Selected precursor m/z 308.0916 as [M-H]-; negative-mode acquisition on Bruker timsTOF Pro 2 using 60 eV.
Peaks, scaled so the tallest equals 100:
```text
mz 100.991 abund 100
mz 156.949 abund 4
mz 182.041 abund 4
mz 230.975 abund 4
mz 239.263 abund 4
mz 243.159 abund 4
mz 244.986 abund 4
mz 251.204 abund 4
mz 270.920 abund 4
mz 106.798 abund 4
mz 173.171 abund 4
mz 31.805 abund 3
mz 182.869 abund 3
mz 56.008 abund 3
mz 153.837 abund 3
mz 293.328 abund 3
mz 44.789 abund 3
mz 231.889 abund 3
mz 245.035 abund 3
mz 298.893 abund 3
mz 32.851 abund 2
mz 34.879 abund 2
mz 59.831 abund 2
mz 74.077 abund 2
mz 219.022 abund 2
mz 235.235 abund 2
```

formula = C13H16ClN5O2
fragments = 100.991 C3H2ClN2-
smiles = O=C(NC1CC(Cn2cccn2)CC1O)c1[nH]ncc1Cl
